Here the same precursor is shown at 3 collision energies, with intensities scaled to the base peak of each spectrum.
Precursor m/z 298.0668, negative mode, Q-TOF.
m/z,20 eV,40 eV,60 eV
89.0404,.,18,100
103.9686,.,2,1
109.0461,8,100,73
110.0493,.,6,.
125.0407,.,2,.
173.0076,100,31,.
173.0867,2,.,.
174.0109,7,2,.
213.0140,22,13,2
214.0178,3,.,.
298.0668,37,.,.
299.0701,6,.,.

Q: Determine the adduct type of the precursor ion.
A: [M-H]-
Q: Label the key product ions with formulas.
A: 173.0076 C7H6FO2S-; 109.0461 C7H6F-
Q: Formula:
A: C12H14FN3O3S
Q: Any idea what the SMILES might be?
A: Cc1c(F)cccc1S(=O)(=O)Nc1noc(C(C)C)n1
Q: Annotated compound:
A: 3-fluoro-2-methyl-N-[5-(propan-2-yl)-1,2,4-oxadiazol-3-yl]benzene-1-sulfonamide
